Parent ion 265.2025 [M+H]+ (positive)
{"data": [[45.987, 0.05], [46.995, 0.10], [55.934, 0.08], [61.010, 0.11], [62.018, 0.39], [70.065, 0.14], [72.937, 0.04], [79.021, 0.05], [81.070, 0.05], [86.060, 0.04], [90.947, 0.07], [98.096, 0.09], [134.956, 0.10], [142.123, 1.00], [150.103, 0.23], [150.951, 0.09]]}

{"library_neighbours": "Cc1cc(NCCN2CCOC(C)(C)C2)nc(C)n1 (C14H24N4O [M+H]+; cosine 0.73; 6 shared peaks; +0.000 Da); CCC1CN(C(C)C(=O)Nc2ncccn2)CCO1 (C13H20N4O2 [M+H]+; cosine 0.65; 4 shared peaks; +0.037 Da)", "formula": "C14H24N4O", "fragments": "150.103 C8H12N3+; 98.096 C6H12N+; 81.070 C6H9+; 70.065 C4H8N+", "smiles": "CC1(Cn2cc(CNC3CCCCC3)nn2)COC1", "instrument": "Orbitrap ID-X", "collision_energy": "NCE 45"}
